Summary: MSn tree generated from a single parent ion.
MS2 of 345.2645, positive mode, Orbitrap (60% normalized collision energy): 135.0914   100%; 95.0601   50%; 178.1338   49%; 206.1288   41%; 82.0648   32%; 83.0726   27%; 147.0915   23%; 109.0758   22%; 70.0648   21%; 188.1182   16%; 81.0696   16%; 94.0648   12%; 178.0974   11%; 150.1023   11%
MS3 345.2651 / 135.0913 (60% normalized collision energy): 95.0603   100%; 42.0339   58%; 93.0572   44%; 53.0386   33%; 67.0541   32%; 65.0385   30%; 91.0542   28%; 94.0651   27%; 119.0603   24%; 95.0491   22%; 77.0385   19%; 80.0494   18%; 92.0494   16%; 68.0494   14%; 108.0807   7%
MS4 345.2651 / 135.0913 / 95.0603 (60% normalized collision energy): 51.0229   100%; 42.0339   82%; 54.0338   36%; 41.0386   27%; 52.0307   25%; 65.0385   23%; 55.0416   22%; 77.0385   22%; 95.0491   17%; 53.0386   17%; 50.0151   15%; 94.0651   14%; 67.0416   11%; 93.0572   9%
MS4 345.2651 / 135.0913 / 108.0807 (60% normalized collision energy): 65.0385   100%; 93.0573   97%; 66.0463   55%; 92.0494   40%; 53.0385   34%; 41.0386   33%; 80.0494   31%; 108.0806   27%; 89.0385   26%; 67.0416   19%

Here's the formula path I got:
C20H33N4O+, minus C12H22N2O gives C8H11N2+, minus C3H4 gives C5H7N2+
C20H33N4O+, minus C12H22N2O gives C8H11N2+, minus CHN gives C7H10N+
1. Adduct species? [M+H]+
2. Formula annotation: C20H32N4O
3. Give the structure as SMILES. CN1CCC(C(=O)NCC2CCC3(CC2)CC3)C(c2ccnn2C)C1
